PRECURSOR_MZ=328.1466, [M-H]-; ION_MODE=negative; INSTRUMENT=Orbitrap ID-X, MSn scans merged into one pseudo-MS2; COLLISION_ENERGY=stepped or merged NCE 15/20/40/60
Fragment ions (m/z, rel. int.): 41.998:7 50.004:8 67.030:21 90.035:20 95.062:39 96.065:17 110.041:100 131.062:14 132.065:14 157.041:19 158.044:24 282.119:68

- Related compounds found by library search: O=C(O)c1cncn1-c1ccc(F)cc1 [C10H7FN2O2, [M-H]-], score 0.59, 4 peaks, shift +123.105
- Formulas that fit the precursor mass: C18H20FN3O2 (-0.2 ppm), C12H28ClN3O3S (-0.3 ppm), C9H22F2N7O2P (-0.6 ppm), C11H20FN9S (-2.3 ppm), C20H24ClNO (-2.3 ppm); 20 CHNOPSFCl formulas within 5 ppm
- Which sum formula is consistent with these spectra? C18H20FN3O2
- Assign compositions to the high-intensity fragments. 157.041 C9H5N2O-; 131.062 C8H7N2-; 110.041 C6H5FN-; 95.062 C5H7N2-; 90.035 C6H4N-; 67.030 C3H3N2-; 50.004 C3N-; 41.998 CNO-
- Are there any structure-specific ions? 41.998 = cyanate
- DBE: 10
- Compound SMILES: COc1ccccc1N1CCC(NC(=O)Nc2cccc(F)c2)C1
